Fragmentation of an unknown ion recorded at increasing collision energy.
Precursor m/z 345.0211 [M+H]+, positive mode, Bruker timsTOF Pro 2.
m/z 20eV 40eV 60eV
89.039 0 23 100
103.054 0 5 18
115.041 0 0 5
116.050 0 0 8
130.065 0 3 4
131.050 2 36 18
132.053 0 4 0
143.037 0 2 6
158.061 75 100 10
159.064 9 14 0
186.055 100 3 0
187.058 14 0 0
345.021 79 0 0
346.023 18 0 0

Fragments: 158.061 C10H8NO+
Formula: C15H9ClN4O2S
Smiles: c1ccc2cc(-c3nc(-c4ncsc4Cl)no3)n(C)c(=O)c2c1
